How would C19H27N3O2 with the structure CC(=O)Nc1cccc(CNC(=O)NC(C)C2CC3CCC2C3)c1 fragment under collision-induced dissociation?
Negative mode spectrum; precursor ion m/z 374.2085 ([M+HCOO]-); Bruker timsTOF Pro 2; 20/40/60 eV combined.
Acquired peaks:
328.203	999
163.087	213
189.067	107
121.077	101
286.192	59
147.058	36
374.209	28
